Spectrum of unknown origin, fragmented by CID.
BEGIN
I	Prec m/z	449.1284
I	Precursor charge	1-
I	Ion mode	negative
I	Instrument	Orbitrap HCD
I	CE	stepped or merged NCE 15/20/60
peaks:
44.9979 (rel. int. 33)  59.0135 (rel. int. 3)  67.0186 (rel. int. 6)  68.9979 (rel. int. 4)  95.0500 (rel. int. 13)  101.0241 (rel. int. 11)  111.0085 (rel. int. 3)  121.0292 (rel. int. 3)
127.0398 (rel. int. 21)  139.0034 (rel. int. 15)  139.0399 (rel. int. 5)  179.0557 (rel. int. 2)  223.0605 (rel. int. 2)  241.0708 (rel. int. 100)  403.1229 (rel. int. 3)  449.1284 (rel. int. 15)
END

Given [M+HCOO]-, one obtains M = 449.1284 - 44.9982 = 404.1302 Da.
85 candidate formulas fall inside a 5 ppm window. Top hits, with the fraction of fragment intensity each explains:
C20H22FN2O4P +0.2 ppm, 100%
C18H25FO7S -0.8 ppm, 100%
C14H16N10O5 -0.8 ppm, 100%
C16H19F3N4O5 -1.4 ppm, 100%
C17H24O11 -4.1 ppm, 100%
Candidate C17H24O11 preferred (-4.1 ppm, RDBE 6); candidates such as C14H16N10O5 achieve the same coverage only with more heteroatom kinds.
Consistent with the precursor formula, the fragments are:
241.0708 C11H13O6-, loss of C7H12O7
139.0034 C6H3O4-, loss of C12H22O9
127.0398 C6H7O3-, loss of C12H18O10
95.0500 C6H7O-, loss of C12H18O12
44.9979 CHO2-, loss of C17H24O11
Answer: Hastatoside; C17H24O11; COC(=O)C1=COC(OC2OC(CO)C(O)C(O)C2O)C2C(C)CC(=O)C12O
Structural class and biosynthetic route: Terpenoids / Monoterpenoids / Iridoids monoterpenoids
Source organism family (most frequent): Verbenaceae
